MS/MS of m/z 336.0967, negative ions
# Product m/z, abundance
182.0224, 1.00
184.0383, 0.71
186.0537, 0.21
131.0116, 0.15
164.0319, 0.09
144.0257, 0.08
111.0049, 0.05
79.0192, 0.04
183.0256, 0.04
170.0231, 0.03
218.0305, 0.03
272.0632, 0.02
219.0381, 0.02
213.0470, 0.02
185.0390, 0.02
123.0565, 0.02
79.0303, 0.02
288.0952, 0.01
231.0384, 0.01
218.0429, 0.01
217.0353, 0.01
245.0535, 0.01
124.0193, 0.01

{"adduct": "[M-H]-", "formula": "C16H14F3N3O2", "fragments": "186.0537 C9H7F3N-, 184.0383 C9H5F3N-, 182.0224 C9H3F3N-, 170.0231 C8H3F3N-, 164.0319 C9H4F2N-, 144.0257 C9H3FN-, 131.0116 C6H2F3-, 111.0049 C6HF2-", "smiles": "c12c(cc(F)c(F)c1F)N(C(=O)c1c(C)c(C)n[nH]c1=O)CCC2", "instrument": "Bruker timsTOF Pro 2", "collision_energy": "60 eV", "ccs": "172.5"}
